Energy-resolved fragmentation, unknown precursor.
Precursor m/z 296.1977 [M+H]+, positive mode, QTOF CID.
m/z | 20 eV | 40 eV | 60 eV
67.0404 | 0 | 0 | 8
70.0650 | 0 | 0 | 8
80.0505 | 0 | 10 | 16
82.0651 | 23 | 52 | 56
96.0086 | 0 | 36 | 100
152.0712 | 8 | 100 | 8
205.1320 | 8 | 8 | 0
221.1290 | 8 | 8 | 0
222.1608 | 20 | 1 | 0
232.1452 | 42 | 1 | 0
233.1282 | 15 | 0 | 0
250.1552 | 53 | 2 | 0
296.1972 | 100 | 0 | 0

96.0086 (C4H2NO2+) becomes the base peak at high energy, while 296.1972 (C15H26N3O3+) holds that role at low energy.
Which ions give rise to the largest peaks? 250.1552 C13H20N3O2+; 233.1282 C13H17N2O2+; 232.1452 C13H18N3O+; 222.1608 C12H20N3O+; 152.0712 C8H10NO2+; 96.0086 C4H2NO2+; 82.0651 C5H8N+; 80.0505 C5H6N+. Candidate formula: C15H25N3O3. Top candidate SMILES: CCOC1CN(C(=O)c2coc(C(C)(C)C)n2)CC1CN.
